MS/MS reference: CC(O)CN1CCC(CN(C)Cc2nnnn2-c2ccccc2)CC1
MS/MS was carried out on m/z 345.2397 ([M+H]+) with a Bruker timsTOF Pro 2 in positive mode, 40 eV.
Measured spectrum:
mz,intensity
96.0819,47
98.0974,36
131.0613,79
136.1130,40
154.1233,999
156.1392,357
